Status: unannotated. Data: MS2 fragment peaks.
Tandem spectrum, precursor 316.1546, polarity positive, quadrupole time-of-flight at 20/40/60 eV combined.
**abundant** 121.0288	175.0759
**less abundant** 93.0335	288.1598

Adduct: [M+H-NH3]+
Formula: C18H24N2O4
Smiles: COCC1(C(N)=O)CCCN1C(=O)c1ccc(OC2CCC2)cc1
